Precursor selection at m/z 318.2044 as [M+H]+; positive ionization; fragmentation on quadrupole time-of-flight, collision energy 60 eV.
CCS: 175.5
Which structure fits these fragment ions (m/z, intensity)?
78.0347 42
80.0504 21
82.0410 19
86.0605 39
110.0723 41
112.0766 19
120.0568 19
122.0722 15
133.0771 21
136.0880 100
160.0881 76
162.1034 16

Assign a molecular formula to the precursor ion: C15H24N7O+
Formula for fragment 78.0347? C5H4N+
Which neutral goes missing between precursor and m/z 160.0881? C6H14N4O
Formula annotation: C15H23N7O
Structure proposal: CCn1ncnc1CN1CC(OC)CC1c1nc(C2CC2)n[nH]1
Compound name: 3-cyclopropyl-5-[(2S,4R)-1-[(1-ethyl-1H-1,2,4-triazol-5-yl)methyl]-4-methoxypyrrolidin-2-yl]-1H-1,2,4-triazole
